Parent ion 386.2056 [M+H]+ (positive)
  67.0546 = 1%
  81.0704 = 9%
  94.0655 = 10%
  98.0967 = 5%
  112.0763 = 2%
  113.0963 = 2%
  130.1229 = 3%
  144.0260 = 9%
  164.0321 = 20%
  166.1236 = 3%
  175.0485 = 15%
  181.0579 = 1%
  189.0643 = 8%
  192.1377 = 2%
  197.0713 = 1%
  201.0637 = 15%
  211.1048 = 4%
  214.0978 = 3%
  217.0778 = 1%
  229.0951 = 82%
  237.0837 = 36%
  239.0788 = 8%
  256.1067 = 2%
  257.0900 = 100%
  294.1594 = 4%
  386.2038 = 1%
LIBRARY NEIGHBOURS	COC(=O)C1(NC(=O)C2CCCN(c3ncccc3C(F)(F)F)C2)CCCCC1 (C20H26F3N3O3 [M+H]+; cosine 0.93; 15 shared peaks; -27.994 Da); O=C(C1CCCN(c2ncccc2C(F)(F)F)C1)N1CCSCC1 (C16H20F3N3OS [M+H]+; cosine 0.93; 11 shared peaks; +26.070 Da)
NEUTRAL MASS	385.1977
FORMULA	C19H26F3N3O2
SMILES	N1(c2ncccc2C(F)(F)F)CCCC(C(=O)NC2CCCCC2OC)C1
NAME	N-[(1R,2R)-2-methoxycyclohexyl]-1-[3-(trifluoromethyl)pyridin-2-yl]piperidine-3-carboxamide
INSTRUMENT	Bruker timsTOF Pro 2
COLLISION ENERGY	40 eV
CCS	188.0
